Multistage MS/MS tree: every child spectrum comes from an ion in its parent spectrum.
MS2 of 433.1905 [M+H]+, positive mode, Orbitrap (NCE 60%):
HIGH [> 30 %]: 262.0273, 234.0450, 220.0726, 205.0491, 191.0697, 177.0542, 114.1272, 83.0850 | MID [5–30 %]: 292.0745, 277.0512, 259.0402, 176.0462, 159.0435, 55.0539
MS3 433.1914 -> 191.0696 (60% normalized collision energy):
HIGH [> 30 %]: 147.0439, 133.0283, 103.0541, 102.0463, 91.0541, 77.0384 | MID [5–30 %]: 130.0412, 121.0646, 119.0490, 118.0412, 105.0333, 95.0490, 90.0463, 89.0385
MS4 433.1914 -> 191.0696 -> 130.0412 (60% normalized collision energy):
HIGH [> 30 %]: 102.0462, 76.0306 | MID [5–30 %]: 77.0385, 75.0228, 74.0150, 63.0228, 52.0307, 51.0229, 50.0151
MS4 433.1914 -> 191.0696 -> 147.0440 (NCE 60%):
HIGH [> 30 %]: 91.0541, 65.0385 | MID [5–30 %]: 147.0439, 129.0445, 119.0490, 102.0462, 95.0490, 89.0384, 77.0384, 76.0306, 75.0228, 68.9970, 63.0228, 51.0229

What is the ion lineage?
C21H29N4O4S+ -(C10H18N4OS)-> C11H11O3+ -(C2H5O2)-> C9H6O+
C21H29N4O4S+ -(C10H18N4OS)-> C11H11O3+ -(C2H4O)-> C9H7O2+
1. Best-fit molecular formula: C21H28N4O4S
2. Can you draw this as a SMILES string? COc1ccc(C(c2sc3ncnn3c2O)N(C)C2CCCCC2)c(OC)c1OC
